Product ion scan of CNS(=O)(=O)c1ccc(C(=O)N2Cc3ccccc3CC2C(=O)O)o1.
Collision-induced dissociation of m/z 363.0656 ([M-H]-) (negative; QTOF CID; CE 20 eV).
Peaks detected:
[93.9968, 126] CH4NO2S-,[124.0401, 77] C6H6NO2-,[160.0072, 70] C5H6NO3S-,[198.0926, 52] C13H12NO-,[224.0721, 198] C14H10NO2-,[240.0908, 67],[255.1137, 36],[291.0824, 253] C14H15N2O3S-,[319.0772, 478] C15H15N2O4S-,[363.0670, 1000] C16H15N2O6S-
Collision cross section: 176.8
